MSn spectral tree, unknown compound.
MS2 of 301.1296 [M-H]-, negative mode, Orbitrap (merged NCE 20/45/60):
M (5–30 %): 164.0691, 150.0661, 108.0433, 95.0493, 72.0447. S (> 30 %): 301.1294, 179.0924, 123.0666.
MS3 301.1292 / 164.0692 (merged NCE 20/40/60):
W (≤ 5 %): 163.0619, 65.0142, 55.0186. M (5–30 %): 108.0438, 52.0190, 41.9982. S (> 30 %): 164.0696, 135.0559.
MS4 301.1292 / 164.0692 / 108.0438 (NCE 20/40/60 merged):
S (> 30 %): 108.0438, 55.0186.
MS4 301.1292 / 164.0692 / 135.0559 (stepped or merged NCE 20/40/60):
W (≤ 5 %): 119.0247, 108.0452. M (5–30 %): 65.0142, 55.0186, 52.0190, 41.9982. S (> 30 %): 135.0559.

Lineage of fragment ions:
C15H17N4O3-, minus C8H9O2 gives C7H8N4O-, minus C3H4O gives C4H4N4-
C15H17N4O3-, minus C8H9O2 gives C7H8N4O-, minus HN2 gives C7H7N2O-
1. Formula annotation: C15H18N4O3
2. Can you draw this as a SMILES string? n1c(NC(=O)c2cc(C)oc2C)c2c(n1C)NC(=O)C(C)C2
